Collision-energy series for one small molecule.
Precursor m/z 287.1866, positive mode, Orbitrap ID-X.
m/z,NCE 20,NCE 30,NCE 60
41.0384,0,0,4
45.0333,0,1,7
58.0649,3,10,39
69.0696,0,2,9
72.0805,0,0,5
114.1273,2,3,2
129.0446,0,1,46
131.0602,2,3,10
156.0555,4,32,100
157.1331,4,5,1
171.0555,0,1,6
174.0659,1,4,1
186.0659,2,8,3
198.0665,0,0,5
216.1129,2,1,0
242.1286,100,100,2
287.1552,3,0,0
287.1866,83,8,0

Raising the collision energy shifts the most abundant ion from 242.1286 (C14H16N3O+) to 156.0555 (C9H6N3+).
adduct	[M+H]+
formula	C16H22N4O
smiles	CC(C)C(CN(C)C)NC(=O)c1nncc2ccccc12
